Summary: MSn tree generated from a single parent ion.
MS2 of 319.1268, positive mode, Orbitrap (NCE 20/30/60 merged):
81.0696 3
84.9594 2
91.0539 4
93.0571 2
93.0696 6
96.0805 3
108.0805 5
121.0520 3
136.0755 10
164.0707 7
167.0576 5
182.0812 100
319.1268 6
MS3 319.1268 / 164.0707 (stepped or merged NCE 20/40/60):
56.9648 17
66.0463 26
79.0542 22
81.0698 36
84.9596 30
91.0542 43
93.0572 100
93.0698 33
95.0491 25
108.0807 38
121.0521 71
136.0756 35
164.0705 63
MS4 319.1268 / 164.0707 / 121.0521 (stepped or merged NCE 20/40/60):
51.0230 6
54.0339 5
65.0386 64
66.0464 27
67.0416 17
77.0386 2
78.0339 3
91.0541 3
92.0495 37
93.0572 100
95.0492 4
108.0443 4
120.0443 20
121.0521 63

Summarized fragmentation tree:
C14H18F3N2O3+, minus C5H8F3NO gives C9H10NO2+, minus C2H3O gives C7H7NO+
What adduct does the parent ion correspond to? [M+H]+. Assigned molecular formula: C14H17F3N2O3. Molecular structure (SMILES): C1(C(F)(F)F)CN(C(=O)c2ccc(C(C)C)[nH]c2=O)CCO1.
